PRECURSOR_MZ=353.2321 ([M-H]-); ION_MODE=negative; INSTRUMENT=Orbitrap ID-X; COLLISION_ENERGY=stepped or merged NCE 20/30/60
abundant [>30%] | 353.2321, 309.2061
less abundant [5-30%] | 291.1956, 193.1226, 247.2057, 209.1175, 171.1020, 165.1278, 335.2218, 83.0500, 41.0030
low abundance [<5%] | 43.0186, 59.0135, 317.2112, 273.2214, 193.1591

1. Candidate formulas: C20H34O5 (-3.5 ppm), C24H34S (+3.5 ppm), C16H30F4N4 (-3.6 ppm), C16H30N6O3 (+4.1 ppm); 12 CHNOPSFCl formulas within 5 ppm
2. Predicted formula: C20H34O5
3. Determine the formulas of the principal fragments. 309.2061 C18H29O4-; 291.1956 C18H27O3-; 193.1226 C12H17O2-
4. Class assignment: Fatty Acyls / Eicosanoids
5. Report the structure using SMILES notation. C(C=CCC1C(O)CC(O)C1C=CC(O)CCCCC)CCC(=O)O
6. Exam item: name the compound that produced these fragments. (Z)-7-[(1R,3R,5S)-3,5-dihydroxy-2-[(E,3S)-3-hydroxyoct-1-enyl]cyclopentyl]hept-5-enoic acid
7. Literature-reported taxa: Larix sibirica, Homo sapiens, among others
